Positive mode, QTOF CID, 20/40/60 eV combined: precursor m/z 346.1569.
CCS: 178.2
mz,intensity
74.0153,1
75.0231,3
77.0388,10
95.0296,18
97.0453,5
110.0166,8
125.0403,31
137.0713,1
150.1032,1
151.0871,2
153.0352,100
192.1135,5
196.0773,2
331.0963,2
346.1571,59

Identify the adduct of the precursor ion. [M+H]+
Candidate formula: C18H20FN3O3
SMILES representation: COc1ccc(N2CCN(C(=O)c3ccc(F)c(OC)c3)CC2)nc1
